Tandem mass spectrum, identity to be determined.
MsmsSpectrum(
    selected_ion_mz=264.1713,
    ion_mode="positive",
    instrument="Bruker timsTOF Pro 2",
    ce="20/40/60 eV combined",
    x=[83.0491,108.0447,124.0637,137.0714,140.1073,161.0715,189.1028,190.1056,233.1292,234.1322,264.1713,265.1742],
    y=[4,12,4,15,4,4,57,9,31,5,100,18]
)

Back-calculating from [M+H]+, 264.1713 - 1.0073 yields a neutral mass of 263.1640 Da.
At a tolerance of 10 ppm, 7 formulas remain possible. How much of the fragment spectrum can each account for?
C7H21N9S -0.1 ppm, 19%
C14H21N3O2 +2.5 ppm, 80%
C9H22ClN7 +5.7 ppm, 49%
C7H18FN9O +8.3 ppm, 43%
The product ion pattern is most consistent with C14H21N3O2 (mass error +2.5 ppm, RDBE 6).
Key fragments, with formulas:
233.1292 C13H17N2O2+, loss of methylamine (CH5N)
189.1028 C11H13N2O+, loss of C3H9NO
161.0715 C9H9N2O+, loss of C5H13NO
137.0714 C7H9N2O+, loss of C7H13NO
124.0637 C6H8N2O+, loss of C8H14NO
108.0447 C6H6NO+, loss of C8H16N2O
83.0491 C5H7O+, loss of C9H15N3O
Proposed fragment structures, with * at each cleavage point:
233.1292 *C(=O)CC1CCN(c2cc(CO)ccn2)CC1
189.1028 *C1CCN(c2cc(CO)ccn2)CC1
124.0637 *N(*)c1cc(CO)ccn1
108.0447 *c1cc(CO)ccn1
We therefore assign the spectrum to C1CC(CC(=O)NC)CCN1c1cc(CO)ccn1, a compound of formula C14H21N3O2.
